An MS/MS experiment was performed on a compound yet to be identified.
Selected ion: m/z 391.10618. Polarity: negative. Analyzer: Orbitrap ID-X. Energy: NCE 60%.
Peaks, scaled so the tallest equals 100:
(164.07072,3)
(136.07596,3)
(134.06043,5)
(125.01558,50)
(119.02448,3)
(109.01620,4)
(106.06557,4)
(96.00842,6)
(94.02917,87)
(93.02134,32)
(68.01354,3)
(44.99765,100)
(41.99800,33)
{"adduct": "[M+HCOO]-", "formula": "C18H19ClN2O3", "smiles": "O=C(NCCc1ccc(Cl)cc1)c1ccnc(OC2CCOC2)c1", "name": "N-[2-(4-chlorophenyl)ethyl]-2-(oxolan-3-yloxy)pyridine-4-carboxamide"}
